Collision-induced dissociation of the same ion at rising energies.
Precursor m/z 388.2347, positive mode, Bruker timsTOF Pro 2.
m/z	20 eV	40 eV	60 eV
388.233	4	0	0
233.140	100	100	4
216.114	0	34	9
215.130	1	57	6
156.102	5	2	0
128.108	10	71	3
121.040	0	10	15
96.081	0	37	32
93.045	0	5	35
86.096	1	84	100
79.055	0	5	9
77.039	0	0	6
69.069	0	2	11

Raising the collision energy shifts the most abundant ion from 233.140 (C12H17N4O+) to 86.096 (C5H12N+).
Question: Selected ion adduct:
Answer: [M+H]+
Question: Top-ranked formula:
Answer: C20H29N5O3
Question: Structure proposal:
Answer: CC(=O)NC(C(=O)N1CC2CCC1CN2C(=O)c1cnc(C)cn1)C(C)(C)C
